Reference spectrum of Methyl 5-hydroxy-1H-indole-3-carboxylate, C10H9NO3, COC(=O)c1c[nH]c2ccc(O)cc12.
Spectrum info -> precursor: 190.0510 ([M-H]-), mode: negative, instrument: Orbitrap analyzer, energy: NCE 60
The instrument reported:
- Dominant: 131.0368 [C8H5NO-]
- Intermediate: 90.0342 102.0341 [C7H4N-] 120.0448 130.0291 [C8H4NO-] 158.0239 [C9H4NO2-]
- Minor: 114.0344 [C8H4N-] 132.0454 [C8H6NO-] 148.0402 [C8H6NO2-]
